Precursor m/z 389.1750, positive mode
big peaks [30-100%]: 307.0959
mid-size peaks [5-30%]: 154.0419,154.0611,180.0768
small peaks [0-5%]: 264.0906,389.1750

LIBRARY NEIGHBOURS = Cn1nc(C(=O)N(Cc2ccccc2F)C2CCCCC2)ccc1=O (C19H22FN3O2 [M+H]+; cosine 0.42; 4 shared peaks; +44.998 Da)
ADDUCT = [M+H]+
FORMULA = C20H25ClN4O2
RDBE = 10
SMILES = O=c1cc(N2CCN(c3cccc(Cl)c3)CC2)[nH]c(=O)n1C1CCCCC1
INSTRUMENT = Orbitrap ID-X
COLLISION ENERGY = NCE 30%
